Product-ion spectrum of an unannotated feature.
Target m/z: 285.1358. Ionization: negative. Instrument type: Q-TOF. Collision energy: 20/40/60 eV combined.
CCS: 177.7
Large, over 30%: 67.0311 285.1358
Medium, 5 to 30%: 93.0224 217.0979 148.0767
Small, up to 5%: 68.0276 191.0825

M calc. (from [M-H]-): 285.1358 + 1.0073 = 286.1431 Da
Accurate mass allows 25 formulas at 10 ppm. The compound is C15H18N4O2 (+0.4 ppm, 9 rings plus double bonds).
Explained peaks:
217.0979 C12H13N2O2-, loss of C3H4N2
148.0767 C9H10NO-, loss of C6H7N3O
67.0311 C3H3N2-, loss of C12H14N2O2
The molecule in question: 2-cyclobutoxy-N-[2-(1H-imidazol-1-yl)ethyl]pyridine-4-carboxamide (C15H18N4O2), SMILES O=C(NCCn1ccnc1)c1ccnc(OC2CCC2)c1.
